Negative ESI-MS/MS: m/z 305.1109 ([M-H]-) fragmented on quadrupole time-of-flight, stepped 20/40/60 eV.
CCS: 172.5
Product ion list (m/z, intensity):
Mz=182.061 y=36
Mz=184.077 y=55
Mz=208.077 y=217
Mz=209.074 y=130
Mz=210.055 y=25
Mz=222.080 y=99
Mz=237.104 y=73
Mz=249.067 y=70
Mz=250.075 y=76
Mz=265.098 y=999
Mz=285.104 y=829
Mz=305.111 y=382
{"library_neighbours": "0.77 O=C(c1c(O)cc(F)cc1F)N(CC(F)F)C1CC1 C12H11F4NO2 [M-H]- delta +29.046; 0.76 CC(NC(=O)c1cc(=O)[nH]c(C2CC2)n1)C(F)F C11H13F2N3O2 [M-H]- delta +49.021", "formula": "C16H16F2N2O2", "precursor_ion": "C16H15F2N2O2-", "groups": "amide, benzene ring, pyridine", "smiles": "Cc1[nH]c(=O)c(C(=O)N(C)CC(F)F)cc1-c1ccccc1"}
